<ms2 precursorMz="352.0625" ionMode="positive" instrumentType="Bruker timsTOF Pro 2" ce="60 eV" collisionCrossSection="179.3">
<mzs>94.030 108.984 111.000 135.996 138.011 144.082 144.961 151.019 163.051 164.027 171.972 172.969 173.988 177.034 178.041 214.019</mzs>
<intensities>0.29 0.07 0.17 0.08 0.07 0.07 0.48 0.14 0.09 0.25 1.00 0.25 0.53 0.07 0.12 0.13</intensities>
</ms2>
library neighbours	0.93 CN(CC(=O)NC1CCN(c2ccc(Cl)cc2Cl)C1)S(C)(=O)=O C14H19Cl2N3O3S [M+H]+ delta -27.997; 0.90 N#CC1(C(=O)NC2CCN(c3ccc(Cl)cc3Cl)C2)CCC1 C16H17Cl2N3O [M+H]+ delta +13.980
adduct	[M+H]+
neutral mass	351.0541
formula	C16H15Cl2N3O2
fragments	214.019 C10H10Cl2N+; 178.041 C10H9ClN+; 173.988 C7H6Cl2N+; 171.972 C7H4Cl2N+; 164.027 C9H7ClN+; 144.961 C6H3Cl2+; 111.000 C6H4Cl+; 94.030 C5H4NO+
groups	amide; aniline nitrogen; benzene ring; pyridine; pyrrolidine; aryl chloride
smiles	c1ccc(C(=O)NC2CCN(c3ccc(Cl)cc3Cl)C2)[nH]c1=O
